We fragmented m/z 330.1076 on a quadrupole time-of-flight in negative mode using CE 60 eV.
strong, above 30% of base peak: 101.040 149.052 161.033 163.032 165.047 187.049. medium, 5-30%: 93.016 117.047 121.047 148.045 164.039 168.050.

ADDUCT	[M-H]-
FORMULA	C14H16F3N3O3
SMILES	COC(=O)C1(NC(=O)C2CCc3[nH]nc(C(F)(F)F)c3C2)CC1
